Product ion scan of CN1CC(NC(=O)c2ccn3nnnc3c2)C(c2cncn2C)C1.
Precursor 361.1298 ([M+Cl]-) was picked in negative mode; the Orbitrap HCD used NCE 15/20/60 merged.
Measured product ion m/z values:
50.0031 [55] C3N-; 64.0188 [34] C4H2N-; 91.0296 [173] C5H3N2-; 129.1028 [41] C6H13N2O-; 277.1553 [151]; 297.1469 [52]; 325.1530 [999] C15H17N8O-; 361.1297 [76]
